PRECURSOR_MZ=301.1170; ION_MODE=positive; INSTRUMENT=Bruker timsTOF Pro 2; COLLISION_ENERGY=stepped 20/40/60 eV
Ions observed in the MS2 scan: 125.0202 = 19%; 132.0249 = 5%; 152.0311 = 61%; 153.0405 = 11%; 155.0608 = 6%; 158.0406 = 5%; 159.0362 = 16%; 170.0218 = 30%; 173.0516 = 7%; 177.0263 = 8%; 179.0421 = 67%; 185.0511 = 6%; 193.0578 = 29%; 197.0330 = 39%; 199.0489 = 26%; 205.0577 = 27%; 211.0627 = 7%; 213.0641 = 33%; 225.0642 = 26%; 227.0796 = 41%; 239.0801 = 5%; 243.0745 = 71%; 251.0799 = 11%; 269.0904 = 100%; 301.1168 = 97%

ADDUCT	[M+H]+
FORMULA	C14H15F3N2O2
GROUPS	methoxy, aniline nitrogen, nitrile, benzene ring, morpholine, trifluoromethyl
SMILES	COCC1CN(c2cc(C#N)ccc2C(F)(F)F)CCO1
NAME	3-[2-(methoxymethyl)morpholin-4-yl]-4-(trifluoromethyl)benzonitrile
